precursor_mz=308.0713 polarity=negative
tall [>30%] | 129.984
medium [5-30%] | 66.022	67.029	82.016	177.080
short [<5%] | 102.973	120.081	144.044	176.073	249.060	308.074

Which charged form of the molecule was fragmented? [M-H]-. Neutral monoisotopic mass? 309.0783. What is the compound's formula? C13H15N3O4S. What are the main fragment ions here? 177.080 C10H11NO2-; 129.984 C3H2N2O2S-; 67.029 C3H3N2-. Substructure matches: ester, methoxy, aniline nitrogen, sulfonamide, benzene ring, pyrazole. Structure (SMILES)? c1(C)c(C)cc(NS(=O)(=O)c2cn[nH]c2)cc1C(=O)OC. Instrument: Bruker timsTOF Pro 2. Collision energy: 40 eV. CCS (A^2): 172.7.
